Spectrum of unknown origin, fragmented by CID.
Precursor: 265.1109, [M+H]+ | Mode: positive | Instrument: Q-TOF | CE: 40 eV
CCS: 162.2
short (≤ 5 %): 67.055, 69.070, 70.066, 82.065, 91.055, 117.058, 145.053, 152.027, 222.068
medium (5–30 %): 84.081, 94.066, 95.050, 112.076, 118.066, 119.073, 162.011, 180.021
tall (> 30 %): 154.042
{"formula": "C14H17ClN2O", "groups": "amide, primary amine, benzene ring, aryl chloride", "smiles": "NC1CCCC1C(=O)N1CCc2c(Cl)cccc21"}
